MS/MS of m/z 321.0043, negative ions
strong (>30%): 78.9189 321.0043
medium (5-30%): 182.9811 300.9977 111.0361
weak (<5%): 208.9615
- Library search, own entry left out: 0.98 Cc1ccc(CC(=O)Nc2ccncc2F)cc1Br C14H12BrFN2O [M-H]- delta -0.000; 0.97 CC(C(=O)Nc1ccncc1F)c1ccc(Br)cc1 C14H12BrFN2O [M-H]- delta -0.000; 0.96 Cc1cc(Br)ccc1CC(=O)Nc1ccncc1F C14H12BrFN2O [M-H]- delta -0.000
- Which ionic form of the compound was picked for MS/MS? [M-H]-
- Neutral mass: 322.0117
- State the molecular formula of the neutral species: C14H12BrFN2O
- Give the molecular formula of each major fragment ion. 300.9977 C14H10BrN2O-, 182.9811 C8H8Br-, 78.9189 Br-
- Characteristic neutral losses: FH (hydrogen fluoride) to 300.9977
- What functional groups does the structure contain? amide; benzene ring; pyridine; aryl fluoride; aryl bromide
- Inferred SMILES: c1(NC(=O)Cc2cccc(Br)c2C)ccncc1F
- Identity: 2-(3-bromo-2-methylphenyl)-N-(3-fluoropyridin-4-yl)acetamide
- Which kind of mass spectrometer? Bruker timsTOF Pro 2
- Which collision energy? 20/40/60 eV combined
- Collision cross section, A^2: 164.8
